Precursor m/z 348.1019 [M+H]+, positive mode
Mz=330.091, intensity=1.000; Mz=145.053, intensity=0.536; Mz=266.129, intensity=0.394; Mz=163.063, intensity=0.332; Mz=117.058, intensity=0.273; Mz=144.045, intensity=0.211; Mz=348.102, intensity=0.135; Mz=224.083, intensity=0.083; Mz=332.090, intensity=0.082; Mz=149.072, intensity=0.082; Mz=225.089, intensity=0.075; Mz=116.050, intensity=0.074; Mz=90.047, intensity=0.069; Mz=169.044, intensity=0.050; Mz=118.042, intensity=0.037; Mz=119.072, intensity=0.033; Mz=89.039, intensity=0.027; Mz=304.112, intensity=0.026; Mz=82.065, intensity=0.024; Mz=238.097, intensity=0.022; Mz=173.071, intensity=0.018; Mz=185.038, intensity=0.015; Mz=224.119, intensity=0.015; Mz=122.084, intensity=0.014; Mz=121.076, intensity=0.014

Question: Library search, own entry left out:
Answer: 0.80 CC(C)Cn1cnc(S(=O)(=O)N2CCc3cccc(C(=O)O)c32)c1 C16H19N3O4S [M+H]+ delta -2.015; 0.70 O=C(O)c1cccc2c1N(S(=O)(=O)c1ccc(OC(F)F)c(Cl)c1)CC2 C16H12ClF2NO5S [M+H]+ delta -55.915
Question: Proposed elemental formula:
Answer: C16H17N3O4S
Question: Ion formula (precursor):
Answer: C16H18N3O4S+
Question: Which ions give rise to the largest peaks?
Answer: 330.091 C16H16N3O3S+, 169.044 C7H9N2OS+, 163.063 C9H9NO2+, 145.053 C9H7NO+, 144.045 C9H6NO+, 117.058 C8H7N+, 116.050 C8H6N+, 90.047 C7H6+
Question: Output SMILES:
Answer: O=C(O)c1cccc2c1N(S(=O)(=O)c1cn3c(n1)CCCC3)CC2
Question: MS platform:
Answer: Bruker timsTOF Pro 2
Question: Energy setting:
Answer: 20/40/60 eV combined
Question: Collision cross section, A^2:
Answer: 175.8
